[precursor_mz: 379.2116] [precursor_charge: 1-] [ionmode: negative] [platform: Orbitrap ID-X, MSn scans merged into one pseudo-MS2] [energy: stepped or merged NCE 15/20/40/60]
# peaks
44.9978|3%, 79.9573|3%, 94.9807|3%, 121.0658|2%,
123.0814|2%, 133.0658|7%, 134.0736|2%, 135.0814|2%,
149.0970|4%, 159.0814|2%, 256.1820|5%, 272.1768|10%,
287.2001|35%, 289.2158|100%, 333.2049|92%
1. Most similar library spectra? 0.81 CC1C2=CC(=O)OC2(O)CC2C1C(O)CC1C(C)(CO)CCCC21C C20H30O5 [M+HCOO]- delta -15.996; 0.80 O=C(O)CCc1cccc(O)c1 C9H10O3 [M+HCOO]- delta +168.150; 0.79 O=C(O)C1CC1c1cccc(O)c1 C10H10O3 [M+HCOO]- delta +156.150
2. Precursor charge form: [M+HCOO]-
3. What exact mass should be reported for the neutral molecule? 334.2144
4. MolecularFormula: C20H30O4
5. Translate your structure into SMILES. CC1C2=CC(=O)OC2(O)CC2C1CCC1C(C)(C)CCC(O)C21C
